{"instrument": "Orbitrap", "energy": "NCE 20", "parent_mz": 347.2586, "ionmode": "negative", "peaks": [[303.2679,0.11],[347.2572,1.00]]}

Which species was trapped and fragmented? [M-H]-
Neutral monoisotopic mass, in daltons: 348.2664
Which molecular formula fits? C22H36O3
Annotated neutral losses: CO2 (carbon dioxide) to 303.2679
Anyone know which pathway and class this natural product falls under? Polyketides; Aromatic polyketides
Name: Anacardic acid
Candidate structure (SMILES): CCCCCCCCCCCCCCCc1cccc(O)c1C(=O)O
Organisms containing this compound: Anacardium occidentale, Ginkgo biloba, Rhus chinensis and others
